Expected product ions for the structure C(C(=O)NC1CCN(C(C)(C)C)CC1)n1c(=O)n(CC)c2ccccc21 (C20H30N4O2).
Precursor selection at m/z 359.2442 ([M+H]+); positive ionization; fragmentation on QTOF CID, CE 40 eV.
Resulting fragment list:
MZ 84.0807 INT 21; MZ 175.0871 INT 100; MZ 203.0818 INT 16; MZ 220.1083 INT 2; MZ 303.1815 INT 7
Collision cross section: 189.8
